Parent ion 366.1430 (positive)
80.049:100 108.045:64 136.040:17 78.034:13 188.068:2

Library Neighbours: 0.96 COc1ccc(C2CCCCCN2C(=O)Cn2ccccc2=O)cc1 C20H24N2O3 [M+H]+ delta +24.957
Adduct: [M+H]+
Candidate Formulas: C18H18F3N3O2 (+1.7 ppm), C17H23ClF3NO2 (-3.3 ppm), C13H25ClN5O3P (-7.2 ppm), C9H22ClF2N7O4 (-8.9 ppm); 88 CHNOPSFCl formulas within 10 ppm
Formula: C18H18F3N3O2
Smiles: O=C(Cn1ccccc1=O)N1CCN(c2cccc(C(F)(F)F)c2)CC1
Instrument: Bruker timsTOF Pro 2
Collision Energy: 60 eV
Ccs: 176.3
